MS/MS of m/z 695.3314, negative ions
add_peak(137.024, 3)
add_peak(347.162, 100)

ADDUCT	[2M-H]-
FORMULA	C18H24N2O5
FRAGMENTS	347.162 C18H23N2O5-, 137.024 C7H5O3-
SMILES	CCC(=O)N1CCCC(C(=O)NCCOc2ccc(C(=O)O)cc2)C1
INSTRUMENT	Bruker timsTOF Pro 2
COLLISION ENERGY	20 eV
CCS	257.8
